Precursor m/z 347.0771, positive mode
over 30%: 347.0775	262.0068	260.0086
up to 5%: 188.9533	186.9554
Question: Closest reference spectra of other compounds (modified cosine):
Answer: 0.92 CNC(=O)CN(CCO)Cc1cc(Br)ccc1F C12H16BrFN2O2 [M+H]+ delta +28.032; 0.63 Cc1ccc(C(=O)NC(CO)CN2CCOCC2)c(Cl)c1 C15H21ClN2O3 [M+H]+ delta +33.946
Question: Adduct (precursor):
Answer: [M+H]+
Question: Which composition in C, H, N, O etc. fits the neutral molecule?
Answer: C14H20BrFN2O2
Question: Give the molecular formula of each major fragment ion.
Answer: 260.0086 C10H12BrFNO+, 186.9554 C7H5BrF+
Question: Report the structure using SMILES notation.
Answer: CC(C)NC(=O)CN(CCO)Cc1cc(Br)ccc1F
Question: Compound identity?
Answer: 2-{[(5-bromo-2-fluorophenyl)methyl](2-hydroxyethyl)amino}-N-(propan-2-yl)acetamide
Question: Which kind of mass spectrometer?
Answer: Bruker timsTOF Pro 2
Question: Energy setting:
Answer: 20 eV
Question: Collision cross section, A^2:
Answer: 170.9
